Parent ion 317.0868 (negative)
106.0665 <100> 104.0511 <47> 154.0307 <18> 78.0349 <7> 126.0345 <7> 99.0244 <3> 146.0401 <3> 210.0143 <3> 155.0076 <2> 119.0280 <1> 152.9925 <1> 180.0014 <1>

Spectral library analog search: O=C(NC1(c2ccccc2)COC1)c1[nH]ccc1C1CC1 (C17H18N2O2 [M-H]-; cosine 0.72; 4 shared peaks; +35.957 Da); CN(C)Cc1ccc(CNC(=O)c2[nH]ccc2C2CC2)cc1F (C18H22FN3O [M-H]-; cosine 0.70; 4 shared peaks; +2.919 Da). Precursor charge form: [M-H]-. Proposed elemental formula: C17H16ClFN2O. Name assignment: N-[(1R,2S)-2-(4-chloro-3-fluorophenyl)cyclopropyl]-2-(pyridin-4-yl)propanamide. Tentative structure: CC(C(=O)NC1CC1c1ccc(Cl)c(F)c1)c1ccncc1. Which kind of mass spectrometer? Bruker timsTOF Pro 2. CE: 60 eV. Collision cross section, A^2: 175.4.
